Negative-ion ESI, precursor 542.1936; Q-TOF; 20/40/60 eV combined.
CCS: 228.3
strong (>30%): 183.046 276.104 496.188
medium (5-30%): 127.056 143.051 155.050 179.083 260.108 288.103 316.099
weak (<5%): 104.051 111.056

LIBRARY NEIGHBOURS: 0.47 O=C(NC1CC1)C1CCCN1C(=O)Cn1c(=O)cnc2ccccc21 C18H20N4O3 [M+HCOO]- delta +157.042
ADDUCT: [M+HCOO]-
FORMULA: C29H27N3O5
FRAGMENTS: 496.188 C29H26N3O5-; 316.099 C20H14NO3-; 276.104 C18H14NO2-; 260.108 C18H14NO-; 183.046 C12H7O2-; 179.083 C9H11N2O2-; 155.050 C11H7O-; 143.051 C10H7O-
SMILES: O=C(NCc1ccccc1)c1cc2ccccc2cc1OCC(=O)N1CCN(C(=O)c2ccco2)CC1
